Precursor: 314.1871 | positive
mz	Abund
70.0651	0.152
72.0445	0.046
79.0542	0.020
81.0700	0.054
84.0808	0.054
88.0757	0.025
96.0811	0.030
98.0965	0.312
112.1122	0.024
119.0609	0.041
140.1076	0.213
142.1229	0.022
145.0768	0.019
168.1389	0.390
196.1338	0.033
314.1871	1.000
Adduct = [M+H]+
Formula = C18H23N3O2
Smiles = C12CCCCC1OCCN2C(=O)C(C)n1cnc2ccccc21
Instrument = Bruker timsTOF Pro 2
Collision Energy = stepped 20/40/60 eV
Ccs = 176.3
